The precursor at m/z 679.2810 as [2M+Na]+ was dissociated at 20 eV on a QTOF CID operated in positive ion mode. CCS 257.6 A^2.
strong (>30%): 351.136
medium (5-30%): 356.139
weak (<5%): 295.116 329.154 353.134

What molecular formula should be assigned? C15H24N2O4S
